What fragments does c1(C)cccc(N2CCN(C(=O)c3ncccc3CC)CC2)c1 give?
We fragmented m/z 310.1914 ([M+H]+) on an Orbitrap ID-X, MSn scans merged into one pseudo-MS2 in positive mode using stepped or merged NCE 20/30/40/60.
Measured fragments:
strong (>30%): 106.0650 [C7H8N+] 133.0759 [C8H9N2+] 177.1023 [C10H13N2O+]
medium (5-30%): 45.0335 51.0229 [C4H3+] 96.0443 [C5H6NO+] 118.0525 [C7H6N2+] 124.0756 203.1179 [C12H15N2O+] 310.1914 [C19H24N3O+]
weak (<5%): 79.0541 [C6H7+]
